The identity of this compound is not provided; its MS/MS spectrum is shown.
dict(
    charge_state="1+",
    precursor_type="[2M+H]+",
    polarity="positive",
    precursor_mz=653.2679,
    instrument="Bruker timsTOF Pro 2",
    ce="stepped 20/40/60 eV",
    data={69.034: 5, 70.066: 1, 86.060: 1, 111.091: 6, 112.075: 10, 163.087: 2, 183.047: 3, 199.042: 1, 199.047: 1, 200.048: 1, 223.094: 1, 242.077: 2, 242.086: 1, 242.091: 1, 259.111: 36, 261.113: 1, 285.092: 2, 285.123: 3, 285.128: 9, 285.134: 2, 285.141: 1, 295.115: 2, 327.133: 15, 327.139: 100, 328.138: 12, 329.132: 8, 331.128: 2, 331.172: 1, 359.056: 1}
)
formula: C15H22N2O4S
smiles: COCCc1ccc(S(=O)(=O)N2CCNC(=O)CC2C)cc1
